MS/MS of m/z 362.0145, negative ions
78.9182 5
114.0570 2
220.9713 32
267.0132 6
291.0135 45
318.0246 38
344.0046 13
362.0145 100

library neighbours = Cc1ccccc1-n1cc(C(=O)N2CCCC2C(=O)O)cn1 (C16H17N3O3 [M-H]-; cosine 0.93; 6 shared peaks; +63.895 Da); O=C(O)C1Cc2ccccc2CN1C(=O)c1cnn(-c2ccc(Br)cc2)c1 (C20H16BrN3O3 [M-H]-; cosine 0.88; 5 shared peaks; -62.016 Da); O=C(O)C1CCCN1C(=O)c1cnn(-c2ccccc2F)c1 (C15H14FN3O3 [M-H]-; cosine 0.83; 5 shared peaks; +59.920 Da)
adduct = [M-H]-
formula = C15H14BrN3O3
precursor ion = C15H13BrN3O3-
fragments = 344.0046 C15H11BrN3O2-, 318.0246 C14H13BrN3O-, 291.0135 C13H12BrN2O-, 220.9713 C9H6BrN2-, 78.9182 Br-
groups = carboxylic acid; amide; benzene ring; pyrrolidine; pyrazole; aryl bromide
smiles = O=C(O)C1CCCN1C(=O)c1cnn(-c2cccc(Br)c2)c1
instrument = Bruker timsTOF Pro 2
collision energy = 20 eV
ccs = 178.4
